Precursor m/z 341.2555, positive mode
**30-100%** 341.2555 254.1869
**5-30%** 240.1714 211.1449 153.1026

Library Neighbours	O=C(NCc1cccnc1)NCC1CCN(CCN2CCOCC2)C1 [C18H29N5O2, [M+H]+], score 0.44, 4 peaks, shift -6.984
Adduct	[M+H]+
Neutral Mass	340.2474
Candidate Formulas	C14H33FN4O4 (-1.1 ppm), C17H32N4O3 (+2.3 ppm), C12H30F2N8O (-8.3 ppm), C22H32N2O (-9.5 ppm); 13 CHNOPSFCl formulas within 10 ppm
Formula	C17H32N4O3
Fragments	254.1869 C13H24N3O2+, 211.1449 C11H19N2O2+, 153.1026 C8H13N2O+
Smiles	CC1CN(C(=O)NCC2(N3CCOCC3)CCN(C)CC2)CCO1
Instrument	Bruker timsTOF Pro 2
Collision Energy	20 eV
Ccs	183.9
